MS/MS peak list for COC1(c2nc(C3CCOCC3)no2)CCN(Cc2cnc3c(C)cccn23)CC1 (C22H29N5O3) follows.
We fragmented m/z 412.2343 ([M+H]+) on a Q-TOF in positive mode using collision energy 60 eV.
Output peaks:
strong (30-100%):
133.0763 145.0763
medium (5-30%):
92.0500 110.0605 126.0916
weak (0-5%):
83.0496 85.0653 94.0657 98.0606 112.0761 123.0563 136.0872
CCS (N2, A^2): 199.2
